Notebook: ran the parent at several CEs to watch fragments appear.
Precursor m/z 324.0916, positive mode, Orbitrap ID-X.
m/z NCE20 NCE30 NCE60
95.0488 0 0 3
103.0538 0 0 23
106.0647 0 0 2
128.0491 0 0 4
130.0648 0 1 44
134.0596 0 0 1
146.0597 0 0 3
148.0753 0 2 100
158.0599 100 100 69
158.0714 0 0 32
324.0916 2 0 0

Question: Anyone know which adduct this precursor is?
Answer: [M+H]+
Question: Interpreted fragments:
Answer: 158.0599 C10H8NO+, 130.0648 C9H8N+
Question: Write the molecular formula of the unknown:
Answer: C16H13N5OS
Question: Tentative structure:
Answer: Cn1ccc2c(C(=O)Nc3cn[nH]c3-c3nccs3)cccc21
